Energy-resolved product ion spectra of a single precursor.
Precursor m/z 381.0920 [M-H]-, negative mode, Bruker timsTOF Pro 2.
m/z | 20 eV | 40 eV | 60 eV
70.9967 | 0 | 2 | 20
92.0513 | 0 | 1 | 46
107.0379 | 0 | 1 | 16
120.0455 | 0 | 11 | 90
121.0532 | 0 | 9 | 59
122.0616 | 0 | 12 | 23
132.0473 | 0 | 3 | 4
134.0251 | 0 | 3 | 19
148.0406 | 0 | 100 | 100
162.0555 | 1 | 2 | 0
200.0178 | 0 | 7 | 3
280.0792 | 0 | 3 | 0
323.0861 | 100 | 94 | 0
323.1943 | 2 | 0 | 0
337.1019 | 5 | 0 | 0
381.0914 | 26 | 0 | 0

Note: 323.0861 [C18H15N2O2S-] is the top peak at low CE, replaced by 148.0406 [C8H6NO2-] once the energy is high.
FORMULA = C20H18N2O4S
SMILES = c1(NC(=O)Cc2csc(-c3ccccc3)n2)ccc(OCC(=O)O)cc1C
